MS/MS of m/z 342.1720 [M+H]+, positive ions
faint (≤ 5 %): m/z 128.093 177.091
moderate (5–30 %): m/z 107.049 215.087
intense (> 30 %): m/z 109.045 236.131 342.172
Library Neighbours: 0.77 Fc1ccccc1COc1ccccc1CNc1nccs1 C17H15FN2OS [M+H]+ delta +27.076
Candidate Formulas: C18H20FN5O (-1.4 ppm), C21H19N5 (+2.0 ppm), C15H26F3NO2S (+3.2 ppm); 19 CHNOPSFCl formulas within 5 ppm
Formula: C18H20FN5O
Groups: benzene ring; aryl fluoride
Smiles: n1(CCC)nnnc1NCc1ccccc1OCc1ccc(F)cc1
Instrument: Orbitrap ID-X
Collision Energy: NCE 20
